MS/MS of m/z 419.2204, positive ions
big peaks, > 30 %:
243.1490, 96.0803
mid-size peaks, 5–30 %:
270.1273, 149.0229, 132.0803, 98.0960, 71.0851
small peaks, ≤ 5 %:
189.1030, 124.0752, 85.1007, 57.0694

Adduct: [M+H]+
Formula: C23H26N6O2
Fragments: 243.1490 C15H19N2O+, 57.0694 C4H9+
Groups: amide; tertiary amine; benzene ring; piperidine; pyrazole; pyrimidine
Smiles: Cn1cc(-c2cnc(OC3CCN(CC(=O)N4CCc5ccccc54)CC3)nc2)cn1
Name: 1-(2,3-dihydro-1H-indol-1-yl)-2-(4-{[5-(1-methyl-1H-pyrazol-4-yl)pyrimidin-2-yl]oxy}piperidin-1-yl)ethan-1-one
Instrument: Orbitrap ID-X
Collision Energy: 30% (normalized)
